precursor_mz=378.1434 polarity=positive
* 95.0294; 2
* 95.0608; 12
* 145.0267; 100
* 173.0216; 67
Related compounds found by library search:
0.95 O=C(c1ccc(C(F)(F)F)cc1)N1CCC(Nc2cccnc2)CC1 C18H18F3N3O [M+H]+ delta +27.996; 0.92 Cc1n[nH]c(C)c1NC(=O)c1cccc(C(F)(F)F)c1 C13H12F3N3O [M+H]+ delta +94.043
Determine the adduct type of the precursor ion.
[M+H]+
Computed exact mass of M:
377.1351
Formula:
C19H18F3N3O2
Notes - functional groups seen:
amide, benzene ring, pyridine, piperidine, trifluoromethyl
Best-matching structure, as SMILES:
O=C(Nc1cccnc1)C1CCN(C(=O)c2ccc(C(F)(F)F)cc2)CC1
Instrument:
Bruker timsTOF Pro 2
Energy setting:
60 eV
Collision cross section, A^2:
189.1
